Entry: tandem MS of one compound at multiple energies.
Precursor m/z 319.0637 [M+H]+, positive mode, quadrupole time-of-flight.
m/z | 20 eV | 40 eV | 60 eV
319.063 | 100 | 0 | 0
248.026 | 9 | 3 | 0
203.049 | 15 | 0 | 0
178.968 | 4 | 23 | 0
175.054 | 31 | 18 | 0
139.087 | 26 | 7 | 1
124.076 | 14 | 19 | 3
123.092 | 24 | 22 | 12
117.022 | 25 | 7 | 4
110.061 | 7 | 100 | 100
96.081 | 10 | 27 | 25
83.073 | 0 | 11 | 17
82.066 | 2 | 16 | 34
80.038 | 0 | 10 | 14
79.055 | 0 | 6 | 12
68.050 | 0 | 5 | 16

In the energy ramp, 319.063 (C11H16ClN4O3S+) starts as the base peak and 110.061 (C6H8NO+) ends as it.
1. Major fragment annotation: 203.049 C7H11N2O3S+; 178.968 C4H4ClN2O2S+; 175.054 C6H11N2O2S+; 139.087 C7H11N2O+; 124.076 C7H10NO+; 123.092 C7H11N2+; 117.022 C4H6ClN2+; 110.061 C6H8NO+
2. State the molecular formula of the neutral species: C11H15ClN4O3S
3. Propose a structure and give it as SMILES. Cn1ncc(Cl)c1S(=O)(=O)N1CCCC2C(=O)NCC21
